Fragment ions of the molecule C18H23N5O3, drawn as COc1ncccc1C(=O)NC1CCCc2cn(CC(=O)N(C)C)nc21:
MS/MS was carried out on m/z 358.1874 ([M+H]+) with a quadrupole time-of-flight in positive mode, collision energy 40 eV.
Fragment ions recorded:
**big peaks** 133.076 [C8H9N2+] 206.129 [C11H16N3O+]
**mid-size peaks** 86.060 [C4H8NO+] 135.092 [C8H11N2+]
**small peaks** 136.040 [C7H6NO2+] 161.072 [C9H9N2O+]
Collision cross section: 187.7
